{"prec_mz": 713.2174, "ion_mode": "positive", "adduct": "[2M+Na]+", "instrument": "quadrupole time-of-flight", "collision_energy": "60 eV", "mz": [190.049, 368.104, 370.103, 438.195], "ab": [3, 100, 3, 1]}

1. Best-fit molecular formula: C19H20ClNO3
2. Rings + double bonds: 10
3. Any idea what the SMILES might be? c1cc(C2(NC(=O)c3occ4c3CCOC4)CCCC2)ccc1Cl
